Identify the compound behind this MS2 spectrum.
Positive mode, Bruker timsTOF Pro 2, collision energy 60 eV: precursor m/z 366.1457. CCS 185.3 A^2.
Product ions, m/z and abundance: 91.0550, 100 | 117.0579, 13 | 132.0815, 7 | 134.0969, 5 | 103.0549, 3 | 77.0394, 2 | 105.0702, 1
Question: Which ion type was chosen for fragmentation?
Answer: [M+H]+
Question: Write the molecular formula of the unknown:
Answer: C20H19N3O4
Question: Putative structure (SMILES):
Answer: COc1ccccc1-c1noc(C2OCC(=O)N(C)C2c2ccccc2)n1
